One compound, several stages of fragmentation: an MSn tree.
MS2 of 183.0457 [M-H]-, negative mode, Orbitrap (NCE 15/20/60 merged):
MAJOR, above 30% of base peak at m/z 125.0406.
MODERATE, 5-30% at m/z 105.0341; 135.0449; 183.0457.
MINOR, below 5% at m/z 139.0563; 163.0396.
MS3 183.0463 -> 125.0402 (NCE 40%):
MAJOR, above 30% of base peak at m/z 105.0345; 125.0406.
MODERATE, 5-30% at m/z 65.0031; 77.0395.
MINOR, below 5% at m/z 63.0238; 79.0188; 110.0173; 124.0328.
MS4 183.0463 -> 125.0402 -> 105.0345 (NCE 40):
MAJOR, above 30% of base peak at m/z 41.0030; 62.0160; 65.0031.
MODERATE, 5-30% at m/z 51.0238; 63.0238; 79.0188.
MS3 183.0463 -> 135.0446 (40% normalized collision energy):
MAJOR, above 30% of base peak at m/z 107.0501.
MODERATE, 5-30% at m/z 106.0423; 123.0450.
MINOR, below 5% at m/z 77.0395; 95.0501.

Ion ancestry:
C9H8FO3- -(C2H2O2)-> C7H6FO- -(FH)-> C7H5O-
C9H8FO3- -(CHFO)-> C8H7O2-
Q: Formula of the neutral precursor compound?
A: C9H9FO3
Q: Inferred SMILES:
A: Cc1ccc(F)c(OCC(=O)O)c1
